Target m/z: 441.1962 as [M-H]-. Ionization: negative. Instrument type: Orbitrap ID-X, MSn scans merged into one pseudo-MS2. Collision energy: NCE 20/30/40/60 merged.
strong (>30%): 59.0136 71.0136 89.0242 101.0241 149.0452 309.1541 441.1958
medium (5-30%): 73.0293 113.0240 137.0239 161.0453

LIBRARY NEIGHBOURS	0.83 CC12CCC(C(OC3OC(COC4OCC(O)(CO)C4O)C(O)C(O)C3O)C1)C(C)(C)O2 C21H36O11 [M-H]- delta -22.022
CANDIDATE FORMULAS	C21H24F2N8O (-1.4 ppm), C18H33F2N2O6P (-2.2 ppm), C23H28ClFN6 (-3.0 ppm), C18H34O12 (-3.5 ppm), C17H35ClN4O5S (+4.1 ppm); 76 CHNOPSFCl formulas within 5 ppm
FORMULA	C18H34O12
GROUPS	alcohol, glycoside
SMILES	CC(C)C(O)(CO)CCOC1OC(COC2OCC(O)(CO)C2O)C(O)C(O)C1O
